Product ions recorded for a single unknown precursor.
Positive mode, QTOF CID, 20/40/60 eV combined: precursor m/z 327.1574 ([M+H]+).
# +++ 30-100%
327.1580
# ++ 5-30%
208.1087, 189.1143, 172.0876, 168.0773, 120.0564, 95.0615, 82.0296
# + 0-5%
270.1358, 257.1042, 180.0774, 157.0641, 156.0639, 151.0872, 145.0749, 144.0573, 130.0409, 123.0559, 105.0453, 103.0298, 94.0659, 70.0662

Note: [M+H]+ assumed; M = 327.1574 - 1.0073 = 326.1501 Da.
How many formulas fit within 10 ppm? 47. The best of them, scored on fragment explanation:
C13H19FN6O3 -0.4 ppm, 97%
C14H23N4O3P -2.0 ppm, 94%
C16H18N6O2 +3.1 ppm, 98%
Fragment-based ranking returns C16H18N6O2; error = +3.1 ppm, RDBE = 11.
Given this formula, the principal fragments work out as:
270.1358 C14H16N5O+, loss of C2H3NO
208.1087 C10H14N3O2+, loss of C6H5N3
189.1143 C10H13N4+, loss of C6H6N2O2
180.0774 C8H10N3O2+, loss of C8H9N3
172.0876 C10H10N3+, loss of C6H9N3O2
168.0773 C7H10N3O2+, loss of C9H9N3
130.0409 C7H4N3+, loss of C9H15N3O2
120.0564 C6H6N3+, loss of C10H13N3O2
95.0615 C5H7N2+, loss of C11H12N4O2
The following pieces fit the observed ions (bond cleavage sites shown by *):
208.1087 *C1CCN(c2cc(=O)n(C)c(=O)n2C)C1
189.1143 *N1CCC(Nc2ccnc(C#N)c2)C1
172.0876 *CCC(C*)Nc1ccnc(C#N)c1
130.0409 *C(*)Nc1ccnc(C#N)c1
Taken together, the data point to Cn1c(N2CCC(Nc3ccnc(C#N)c3)C2)cc(=O)n(C)c1=O (C16H18N6O2).
